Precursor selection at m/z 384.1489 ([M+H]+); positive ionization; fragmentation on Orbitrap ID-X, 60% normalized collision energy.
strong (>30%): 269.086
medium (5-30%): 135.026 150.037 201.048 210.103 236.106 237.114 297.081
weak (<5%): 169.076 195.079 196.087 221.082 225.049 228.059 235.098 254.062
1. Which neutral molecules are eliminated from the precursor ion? C4H9NO (morpholine) to 297.081
2. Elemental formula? C19H21N5O2S
3. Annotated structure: Cc1ccc(-n2ncc3c(C)nnc(SCC(=O)N4CCOCC4)c32)cc1
